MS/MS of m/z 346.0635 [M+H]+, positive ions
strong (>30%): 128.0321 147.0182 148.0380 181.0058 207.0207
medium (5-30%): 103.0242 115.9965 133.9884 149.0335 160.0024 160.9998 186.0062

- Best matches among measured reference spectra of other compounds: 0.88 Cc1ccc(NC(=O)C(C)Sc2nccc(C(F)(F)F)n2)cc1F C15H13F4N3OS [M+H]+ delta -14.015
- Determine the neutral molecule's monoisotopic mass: 345.0559
- What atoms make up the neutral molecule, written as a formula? C14H11F4N3OS
- How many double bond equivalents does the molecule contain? 9
- Which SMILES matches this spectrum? c1ccc(F)c(NC(=O)C(C)Sc2nccc(C(F)(F)F)n2)c1
- Instrument: Bruker timsTOF Pro 2
- Which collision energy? 60 eV
- CCS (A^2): 172.4
